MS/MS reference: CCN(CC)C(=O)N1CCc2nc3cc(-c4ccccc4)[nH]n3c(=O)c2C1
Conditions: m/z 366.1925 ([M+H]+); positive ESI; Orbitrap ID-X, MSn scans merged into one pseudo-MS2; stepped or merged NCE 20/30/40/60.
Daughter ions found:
293.103 | 100% "C16H13N4O2+"; 250.098 | 47% "C15H12N3O+"; 238.098 | 44% "C14H12N3O+"; 366.192 | 44% "C20H24N5O2+"; 100.075 | 19% "C5H10NO+"; 72.044 | 18% "C3H6NO+"; 222.103 | 15% "C14H12N3+"; 249.114 | 14% "C15H13N4+"
